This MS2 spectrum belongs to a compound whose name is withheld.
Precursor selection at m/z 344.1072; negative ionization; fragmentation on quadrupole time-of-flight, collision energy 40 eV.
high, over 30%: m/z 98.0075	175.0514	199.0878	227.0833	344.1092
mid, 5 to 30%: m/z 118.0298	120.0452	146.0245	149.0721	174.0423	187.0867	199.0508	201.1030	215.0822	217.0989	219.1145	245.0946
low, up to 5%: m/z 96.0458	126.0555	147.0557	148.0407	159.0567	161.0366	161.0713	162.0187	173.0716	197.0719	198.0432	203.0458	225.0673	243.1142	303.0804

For [M-H]- the neutral molecule weighs 344.1072 + 1.0073 = 345.1145.
72 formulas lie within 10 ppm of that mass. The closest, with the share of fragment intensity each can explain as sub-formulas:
C17H19N3O3S -0.7 ppm, 100%
C11H20N7O2PS +2.3 ppm, 100%
C10H16FN9O2S +3.8 ppm, 100%
Coverage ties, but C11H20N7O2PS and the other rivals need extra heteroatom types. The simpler C17H19N3O3S is right (-0.7 ppm; RDBE 10).
Fragments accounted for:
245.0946 C13H13N2O3-, loss of C4H5NS
227.0833 C13H11N2O2-, loss of C4H7NOS
199.0878 C12H11N2O-, loss of C5H7NO2S
175.0514 C9H7N2O2-, loss of C8H11NOS
146.0245 C8H4NO2-, loss of C9H14N2OS
118.0298 C7H4NO-, loss of C10H14N2O2S
98.0075 C4H4NS-, loss of C13H14N2O3
Substructures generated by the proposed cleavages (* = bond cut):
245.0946 *C(=O)Nc1cccc(C(=O)N2CCCC(O)C2)c1
227.0833 *C(=O)Nc1cccc(C(=O)N2CCCC(*)C2)c1
199.0878 *Nc1cccc(C(=O)N2CCCC(*)C2)c1
146.0245 *C(=O)Nc1cccc(C(*)=O)c1
Identified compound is N-[3-(3-hydroxypiperidine-1-carbonyl)phenyl]-3-methyl-1,2-thiazole-4-carboxamide; C17H19N3O3S; Cc1nscc1C(=O)Nc1cccc(C(=O)N2CCCC(O)C2)c1
